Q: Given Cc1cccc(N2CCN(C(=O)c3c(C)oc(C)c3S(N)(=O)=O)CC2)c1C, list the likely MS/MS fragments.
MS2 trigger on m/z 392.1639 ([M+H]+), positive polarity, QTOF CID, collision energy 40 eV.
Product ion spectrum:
>30%: 202.018
5-30%: 191.155, 139.039, 110.060, 148.112, 204.015
<5%: 138.032, 185.108, 271.075, 137.024, 188.130, 203.119, 184.007, 155.017
Ion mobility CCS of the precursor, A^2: 187.8
